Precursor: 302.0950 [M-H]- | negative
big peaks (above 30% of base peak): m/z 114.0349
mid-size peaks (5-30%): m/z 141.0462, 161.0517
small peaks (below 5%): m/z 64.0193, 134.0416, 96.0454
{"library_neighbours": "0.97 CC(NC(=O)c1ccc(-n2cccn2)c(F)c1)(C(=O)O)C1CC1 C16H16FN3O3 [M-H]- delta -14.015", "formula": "C15H14FN3O3", "fragments": "161.0517 C9H6FN2-; 141.0462 C9H5N2-", "smiles": "O=C(O)C1CCCN1C(=O)c1ccc(-n2cccn2)c(F)c1", "instrument": "Bruker timsTOF Pro 2", "collision_energy": "60 eV", "ccs": "173.2"}
